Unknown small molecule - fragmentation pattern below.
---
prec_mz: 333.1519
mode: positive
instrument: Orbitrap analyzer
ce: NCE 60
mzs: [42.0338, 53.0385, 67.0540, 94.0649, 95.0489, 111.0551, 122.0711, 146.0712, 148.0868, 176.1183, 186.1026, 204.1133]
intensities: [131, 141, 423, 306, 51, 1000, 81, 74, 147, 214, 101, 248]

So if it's [M+H]+, the molecule itself is 333.1519 - 1.0073 = 332.1446 Da.
28 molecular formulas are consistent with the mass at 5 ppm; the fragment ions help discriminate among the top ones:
C17H18F2N4O -0.7 ppm, 100%
C12H16N10O2 -3.5 ppm, 100%
C14H19F3N4O2 -4.2 ppm, 97%
Both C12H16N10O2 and C17H18F2N4O rationalize the MS/MS pattern to the same extent, and the correct formula is C17H18F2N4O (-0.7 ppm, RDBE 10).
Assigned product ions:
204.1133 C11H14N3O+, loss of C6H5F2N
176.1183 C10H14N3+, loss of C7H5F2NO
148.0868 C8H10N3+, loss of C9H9F2NO
94.0649 C6H8N+, loss of C11H11F2N3O
67.0540 C5H7+, loss of C12H12F2N4O
53.0385 C4H5+, loss of C13H14F2N4O
42.0338 C2H4N+, loss of C15H15F2N3O
For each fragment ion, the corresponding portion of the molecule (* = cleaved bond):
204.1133 *C(=O)C1CCCN(c2ccc(C)nn2)C1
176.1183 *C1CCCN(c2ccc(C)nn2)C1
Which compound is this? N-(2,4-difluorophenyl)-1-(6-methylpyridazin-3-yl)piperidine-3-carboxamide, C17H18F2N4O, SMILES Cc1ccc(N2CCCC(C(=O)Nc3ccc(F)cc3F)C2)nn1.
